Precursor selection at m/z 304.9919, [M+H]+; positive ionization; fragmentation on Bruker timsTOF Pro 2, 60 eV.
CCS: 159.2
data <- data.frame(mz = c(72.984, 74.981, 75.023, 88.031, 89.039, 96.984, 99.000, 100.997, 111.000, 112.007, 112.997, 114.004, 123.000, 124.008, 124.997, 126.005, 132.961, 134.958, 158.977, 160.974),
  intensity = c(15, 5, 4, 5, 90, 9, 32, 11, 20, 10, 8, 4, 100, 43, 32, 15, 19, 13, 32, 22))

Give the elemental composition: C11H10Cl2N2O2S. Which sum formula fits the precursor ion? C11H11Cl2N2O2S+. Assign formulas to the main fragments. 158.977 C7H5Cl2+, 124.008 C7H5Cl+, 123.000 C7H4Cl+, 111.000 C6H4Cl+, 89.039 C7H5+, 88.031 C7H4+. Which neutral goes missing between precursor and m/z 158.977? C4H6N2O2S. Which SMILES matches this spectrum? c1(C)ccn(S(=O)(=O)c2cc(C)c(Cl)cc2Cl)n1.
